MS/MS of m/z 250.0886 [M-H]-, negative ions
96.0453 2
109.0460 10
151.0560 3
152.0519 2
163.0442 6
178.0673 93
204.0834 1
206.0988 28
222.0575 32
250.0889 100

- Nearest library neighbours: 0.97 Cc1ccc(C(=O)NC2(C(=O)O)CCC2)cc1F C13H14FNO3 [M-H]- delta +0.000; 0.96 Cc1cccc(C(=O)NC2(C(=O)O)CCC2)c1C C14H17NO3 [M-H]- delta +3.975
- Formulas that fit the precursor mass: C13H14FNO3 (+0.4 ppm), C9H13N7S (+2.2 ppm), C8H15ClFN5O (+3.8 ppm), C16H13NO2 (+5.0 ppm), C8H17N3O4S (+7.6 ppm); 16 CHNOPSFCl formulas within 10 ppm
- What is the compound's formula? C13H14FNO3
- Name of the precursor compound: 1-(4-fluoro-3-methylbenzamido)cyclobutane-1-carboxylic acid
- Any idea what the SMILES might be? C(=O)(NC1(C(=O)O)CCC1)c1ccc(F)c(C)c1
- Instrument: Bruker timsTOF Pro 2
- Which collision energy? 20 eV
